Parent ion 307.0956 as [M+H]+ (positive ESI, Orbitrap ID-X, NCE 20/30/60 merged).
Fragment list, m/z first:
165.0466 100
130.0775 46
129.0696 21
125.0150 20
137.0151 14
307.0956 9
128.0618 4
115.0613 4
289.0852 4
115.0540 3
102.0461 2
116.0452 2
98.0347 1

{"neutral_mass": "306.0884", "precursor_ion": "C14H16ClN4O2+", "fragments": "165.0466 C10H10Cl+; 137.0151 C8H6Cl+; 130.0775 C10H10+; 129.0696 C10H9+; 125.0150 C7H6Cl+", "diagnostic_ions": "125.0150 = chlorobenzyl", "formula": "C14H15ClN4O2", "rdbe": "9", "groups": "amide; benzene ring; aryl chloride", "smiles": "O=C(NCc1n[nH]c(=O)[nH]1)C1(c2cccc(Cl)c2)CCC1"}
